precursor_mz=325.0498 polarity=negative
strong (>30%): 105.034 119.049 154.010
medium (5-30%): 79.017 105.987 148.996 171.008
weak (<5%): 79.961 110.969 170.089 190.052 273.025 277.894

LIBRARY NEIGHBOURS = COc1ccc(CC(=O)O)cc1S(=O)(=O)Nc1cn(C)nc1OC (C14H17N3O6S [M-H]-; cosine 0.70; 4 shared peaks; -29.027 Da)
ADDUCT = [M-H]-
NEUTRAL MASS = 326.0573
FORMULA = C13H14N2O6S
FRAGMENTS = 154.010 C7H6O2S-, 119.049 C8H7O-, 105.034 C7H5O-
RDBE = 8
SMILES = n1cc(NS(=O)(=O)c2cc(CC(=O)O)ccc2OC)c(C)o1
NAME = 2-{4-methoxy-3-[(5-methyl-1,2-oxazol-4-yl)sulfamoyl]phenyl}acetic acid
INSTRUMENT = Bruker timsTOF Pro 2
COLLISION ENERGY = 60 eV
CCS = 181.4
